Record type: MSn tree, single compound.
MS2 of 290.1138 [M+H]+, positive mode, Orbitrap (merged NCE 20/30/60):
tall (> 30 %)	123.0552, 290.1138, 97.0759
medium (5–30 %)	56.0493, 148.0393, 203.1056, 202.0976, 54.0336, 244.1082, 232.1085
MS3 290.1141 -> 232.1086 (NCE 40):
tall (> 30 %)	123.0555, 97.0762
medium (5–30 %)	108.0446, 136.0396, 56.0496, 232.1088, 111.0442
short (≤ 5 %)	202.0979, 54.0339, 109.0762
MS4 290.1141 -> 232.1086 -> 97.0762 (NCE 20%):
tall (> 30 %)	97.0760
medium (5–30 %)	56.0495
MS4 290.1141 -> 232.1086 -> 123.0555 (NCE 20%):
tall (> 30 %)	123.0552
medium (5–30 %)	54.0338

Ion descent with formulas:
C14H16N3O4+ -(C2H2O2)-> C12H14N3O2+ -(C7H5NO2)-> C5H9N2+
C14H16N3O4+ -(C2H2O2)-> C12H14N3O2+ -(C6H7NO)-> C6H7N2O+
Candidate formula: C14H15N3O4
Give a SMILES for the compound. Cc1cc(C(=O)Nc2cccc(OCC(=O)O)c2)n(C)n1
